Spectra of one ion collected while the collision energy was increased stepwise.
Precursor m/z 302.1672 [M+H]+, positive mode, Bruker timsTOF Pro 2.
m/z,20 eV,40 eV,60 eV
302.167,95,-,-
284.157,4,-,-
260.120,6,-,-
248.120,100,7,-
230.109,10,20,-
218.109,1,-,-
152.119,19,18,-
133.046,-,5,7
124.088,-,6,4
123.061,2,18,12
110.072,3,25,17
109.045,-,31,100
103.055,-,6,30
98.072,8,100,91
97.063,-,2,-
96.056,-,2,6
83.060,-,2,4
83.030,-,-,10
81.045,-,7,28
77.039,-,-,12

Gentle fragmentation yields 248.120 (C13H15FN3O+) as the main ion, while stronger fragmentation makes 109.045 (C7H6F+) the main ion.
For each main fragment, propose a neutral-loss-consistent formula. 248.120 C13H15FN3O+, 230.109 C13H13FN3+, 152.119 C8H14N3+, 123.061 C8H8F+, 109.045 C7H6F+, 103.055 C8H7+, 98.072 C4H8N3+, 81.045 C4H5N2+. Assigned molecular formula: C17H20FN3O. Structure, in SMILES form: Cc1cnn(CC2CC2)c1NC(=O)CCc1ccc(F)cc1.
